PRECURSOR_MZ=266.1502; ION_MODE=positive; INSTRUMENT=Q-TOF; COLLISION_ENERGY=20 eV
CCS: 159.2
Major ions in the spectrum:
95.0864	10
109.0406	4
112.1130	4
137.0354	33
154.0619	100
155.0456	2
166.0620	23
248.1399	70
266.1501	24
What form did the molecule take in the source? [M+H]+. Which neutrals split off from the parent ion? H2O (water) to 248.1399. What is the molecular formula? C13H19N3O3. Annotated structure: COc1cnc(C(=O)NCC2CCCCC2O)nc1. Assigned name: N-{[(1S,2R)-2-hydroxycyclohexyl]methyl}-5-methoxypyrimidine-2-carboxamide.
